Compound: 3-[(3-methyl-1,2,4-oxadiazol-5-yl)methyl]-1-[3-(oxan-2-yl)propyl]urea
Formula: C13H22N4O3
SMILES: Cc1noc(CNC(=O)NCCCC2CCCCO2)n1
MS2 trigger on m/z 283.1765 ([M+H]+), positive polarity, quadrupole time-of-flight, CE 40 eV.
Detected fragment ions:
170.1178 = 5
152.1076 = 37
140.1077 = 8
140.0455 = 5
127.1122 = 17
124.1125 = 23
114.0666 = 30
110.0965 = 7
109.1016 = 22
107.0855 = 4
98.0605 = 5
96.0812 = 4
85.0401 = 100
84.0816 = 10
81.0706 = 11
79.0548 = 6
